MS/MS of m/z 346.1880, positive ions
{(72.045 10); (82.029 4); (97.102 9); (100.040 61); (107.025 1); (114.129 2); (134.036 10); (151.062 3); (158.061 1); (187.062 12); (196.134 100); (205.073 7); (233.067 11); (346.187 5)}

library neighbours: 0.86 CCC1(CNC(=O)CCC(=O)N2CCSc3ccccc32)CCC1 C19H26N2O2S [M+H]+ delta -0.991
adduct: [M+H]+
candidate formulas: C17H23N5O3 (+1.8 ppm), C16H27NO7 (+5.7 ppm), C10H28FN7OS2 (+7.7 ppm), C17H28FNO3S (+9.6 ppm); 37 CHNOPSFCl formulas within 10 ppm
formula: C17H23N5O3
fragments: 233.067 C10H9N4O3+; 196.134 C11H18NO2+; 187.062 C9H7N4O+; 100.040 C4H6NO2+; 72.045 C3H6NO+
rdbe: 9
smiles: C1CCCCCC1NC(=O)CCC(=O)Nc1ccc2[nH]c(=O)[nH]c2n1
instrument: Bruker timsTOF Pro 2
collision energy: 20/40/60 eV combined
ccs: 194.5
